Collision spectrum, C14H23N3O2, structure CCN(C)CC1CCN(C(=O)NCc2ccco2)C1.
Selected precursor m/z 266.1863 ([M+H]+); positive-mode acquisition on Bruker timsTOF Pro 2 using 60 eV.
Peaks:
84.081 9 C5H10N+
82.066 3 C5H8N+
81.033 100 C5H5O+
72.081 60 C4H10N+
CCS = 156.1
